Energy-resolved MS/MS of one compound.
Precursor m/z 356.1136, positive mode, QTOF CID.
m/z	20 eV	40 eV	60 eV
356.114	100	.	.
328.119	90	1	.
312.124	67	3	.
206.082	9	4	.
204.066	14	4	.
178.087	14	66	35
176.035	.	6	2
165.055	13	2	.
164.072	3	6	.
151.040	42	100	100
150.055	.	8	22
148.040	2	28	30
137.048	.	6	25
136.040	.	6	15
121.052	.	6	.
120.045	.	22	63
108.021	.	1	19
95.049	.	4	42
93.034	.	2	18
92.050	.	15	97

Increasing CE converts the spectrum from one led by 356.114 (C19H18NO6+) to one led by 151.040 (C8H7O3+).
{"adduct": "[M+H-CH3OH]+", "fragments": "328.119 C18H18NO5+; 312.124 C18H18NO4+; 204.066 C11H10NO3+; 178.087 C10H12NO2+; 165.055 C9H9O3+; 151.040 C8H7O3+; 150.055 C8H8NO2+; 148.040 C8H6NO2+", "formula": "C20H21NO7", "smiles": "COC(=O)c1ccc(OC)cc1OCC(=O)Nc1ccc2c(c1)OCCCO2"}
